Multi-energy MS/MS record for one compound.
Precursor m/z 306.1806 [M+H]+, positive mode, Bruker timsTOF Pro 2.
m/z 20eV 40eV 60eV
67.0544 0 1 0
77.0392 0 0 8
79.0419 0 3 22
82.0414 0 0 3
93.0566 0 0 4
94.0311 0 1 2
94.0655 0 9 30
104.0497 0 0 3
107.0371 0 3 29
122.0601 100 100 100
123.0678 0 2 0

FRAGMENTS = 122.0601 C7H8NO+, 107.0371 C6H5NO+, 94.0655 C6H8N+, 79.0419 C5H5N+
FORMULA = C16H23N3O3
SMILES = CCc1[nH]ccc1C(=O)NC1CCC(=O)NC1C1CCCO1
